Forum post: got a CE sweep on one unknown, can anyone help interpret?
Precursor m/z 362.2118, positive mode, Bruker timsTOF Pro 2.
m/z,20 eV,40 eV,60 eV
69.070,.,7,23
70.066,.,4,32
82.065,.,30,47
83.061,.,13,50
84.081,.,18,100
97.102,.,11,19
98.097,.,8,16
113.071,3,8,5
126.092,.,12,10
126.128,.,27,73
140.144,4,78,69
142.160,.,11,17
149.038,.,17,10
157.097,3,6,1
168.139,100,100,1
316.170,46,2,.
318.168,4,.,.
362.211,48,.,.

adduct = [M+H]+
fragments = 316.170 C14H26N3O3S+; 149.038 C4H9N2O2S+; 142.160 C9H20N+; 140.144 C9H18N+; 126.128 C8H16N+; 126.092 C7H12NO+; 98.097 C6H12N+; 97.102 C7H13+
formula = C16H31N3O4S
smiles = CCOC(=O)N1CCN(S(=O)(=O)N2CCC(C(C)(C)C)CC2)CC1
